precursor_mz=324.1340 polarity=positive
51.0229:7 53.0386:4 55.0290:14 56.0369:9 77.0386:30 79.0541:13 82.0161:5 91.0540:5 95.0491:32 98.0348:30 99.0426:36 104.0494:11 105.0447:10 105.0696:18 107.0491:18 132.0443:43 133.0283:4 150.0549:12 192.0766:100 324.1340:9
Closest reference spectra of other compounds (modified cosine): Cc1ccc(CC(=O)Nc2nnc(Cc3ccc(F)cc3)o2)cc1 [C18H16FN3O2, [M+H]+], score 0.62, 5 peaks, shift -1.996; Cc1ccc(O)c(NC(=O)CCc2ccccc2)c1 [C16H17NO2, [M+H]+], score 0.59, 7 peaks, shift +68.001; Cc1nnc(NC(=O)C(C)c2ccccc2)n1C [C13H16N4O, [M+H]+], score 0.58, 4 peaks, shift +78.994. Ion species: [M+H]+. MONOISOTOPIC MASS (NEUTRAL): 323.1270. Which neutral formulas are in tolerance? C18H17N3O3 (-0.8 ppm), C12H18N7O2P (+2.4 ppm), C12H23Cl2N5O (-3.8 ppm), C18H20ClF2N (+4.6 ppm); 21 CHNOPSFCl formulas within 5 ppm. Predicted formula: C18H17N3O3. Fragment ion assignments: 192.0766 C9H10N3O2+, 99.0426 C3H5N3O+, 98.0348 C3H4N3O+, 95.0491 C6H7O+, 77.0386 C6H5+. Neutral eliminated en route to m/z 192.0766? C9H8O. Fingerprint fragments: 91.0540 = benzyl/tropylium, 77.0386 = phenyl. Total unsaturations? 12. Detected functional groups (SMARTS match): amide; benzene ring. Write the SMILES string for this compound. O=C(CCc1ccccc1)Nc1nnc(COc2ccccc2)o1. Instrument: Orbitrap ID-X, MSn scans merged into one pseudo-MS2. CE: NCE 15/20/40/60 merged.
